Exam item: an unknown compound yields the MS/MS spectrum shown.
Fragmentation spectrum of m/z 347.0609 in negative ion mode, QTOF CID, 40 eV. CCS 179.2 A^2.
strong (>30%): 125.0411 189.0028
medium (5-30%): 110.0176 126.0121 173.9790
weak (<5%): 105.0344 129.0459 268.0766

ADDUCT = [M-H]-
FORMULA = C15H13FN4O3S
SMILES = COc1ccc(S(=O)(=O)Nc2cc(-c3ccncc3)n[nH]2)cc1F
